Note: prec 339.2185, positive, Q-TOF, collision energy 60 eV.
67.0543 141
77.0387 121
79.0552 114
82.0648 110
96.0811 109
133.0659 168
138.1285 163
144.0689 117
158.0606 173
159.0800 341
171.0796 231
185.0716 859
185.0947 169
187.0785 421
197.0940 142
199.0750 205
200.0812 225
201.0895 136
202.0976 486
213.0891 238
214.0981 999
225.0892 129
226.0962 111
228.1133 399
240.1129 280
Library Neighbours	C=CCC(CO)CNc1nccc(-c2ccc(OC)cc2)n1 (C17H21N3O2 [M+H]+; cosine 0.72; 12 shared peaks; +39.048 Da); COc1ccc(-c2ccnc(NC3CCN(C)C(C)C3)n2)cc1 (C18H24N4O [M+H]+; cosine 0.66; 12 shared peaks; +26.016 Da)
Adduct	[M+H]+
Formula	C20H26N4O
Smiles	COc1ccc(-c2ccnc(N3CCCC(C4CCNC4)C3)n2)cc1
